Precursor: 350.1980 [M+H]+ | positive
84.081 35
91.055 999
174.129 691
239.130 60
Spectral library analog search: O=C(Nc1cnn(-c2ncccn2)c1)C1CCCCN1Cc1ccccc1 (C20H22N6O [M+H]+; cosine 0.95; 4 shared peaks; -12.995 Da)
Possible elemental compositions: C20H23N5O (+1.3 ppm), C16H29ClFN3O2 (-7.2 ppm), C17H33ClNO2P (-8.6 ppm), C20H28FNOS (+9.0 ppm); 30 CHNOPSFCl formulas within 10 ppm
Candidate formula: C20H23N5O
Identify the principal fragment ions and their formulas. 174.129 C12H16N+, 91.055 C7H7+, 84.081 C5H10N+
What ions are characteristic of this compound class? 91.055 = benzyl/tropylium, 84.081 = tetrahydropyridinium (piperidine type)
Q: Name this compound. 1-benzyl-N-{2-methyl-[1,2,4]triazolo[1,5-a]pyridin-6-yl}piperidine-2-carboxamide
Structure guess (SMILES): Cc1nc2ccc(NC(=O)C3CCCCN3Cc3ccccc3)cn2n1
Instrument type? Bruker timsTOF Pro 2
Which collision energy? 40 eV
Collision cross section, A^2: 194.0
